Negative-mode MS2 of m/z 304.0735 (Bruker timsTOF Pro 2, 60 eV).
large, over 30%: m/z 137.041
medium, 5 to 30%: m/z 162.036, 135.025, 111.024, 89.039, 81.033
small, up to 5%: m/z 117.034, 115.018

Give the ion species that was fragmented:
[M-H]-
Which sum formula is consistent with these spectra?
C14H12FN3O4
Formula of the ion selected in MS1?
C14H11FN3O4-
2D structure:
O=C(O)Cn1ccc(NC(=O)C2Cc3cccc(F)c3O2)n1
